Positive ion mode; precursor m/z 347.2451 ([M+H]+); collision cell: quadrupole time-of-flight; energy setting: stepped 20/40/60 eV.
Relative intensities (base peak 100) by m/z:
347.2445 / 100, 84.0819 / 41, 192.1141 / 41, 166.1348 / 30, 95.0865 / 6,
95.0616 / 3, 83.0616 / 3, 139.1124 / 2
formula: C19H30N4O2
smiles: Cc1cnn(C2CCCN(C(=O)NC3CCCC34CCOCC4)C2)c1
